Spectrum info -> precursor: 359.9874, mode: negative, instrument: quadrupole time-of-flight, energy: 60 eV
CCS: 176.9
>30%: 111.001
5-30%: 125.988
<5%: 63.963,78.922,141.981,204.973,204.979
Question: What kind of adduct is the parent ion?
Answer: [M-H]-
Question: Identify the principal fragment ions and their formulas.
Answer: 111.001 C6H4Cl-
Question: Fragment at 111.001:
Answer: C6H4Cl-
Question: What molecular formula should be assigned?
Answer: C14H13Cl2NO4S
Question: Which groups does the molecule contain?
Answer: phenol; methoxy; aniline nitrogen; sulfonamide; benzene ring; aryl chloride
Question: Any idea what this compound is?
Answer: 3-chloro-N-(5-chloro-2-hydroxy-3-methylphenyl)-4-methoxybenzene-1-sulfonamide
Question: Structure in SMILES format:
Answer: Oc1c(C)cc(Cl)cc1NS(=O)(=O)c1ccc(OC)c(Cl)c1
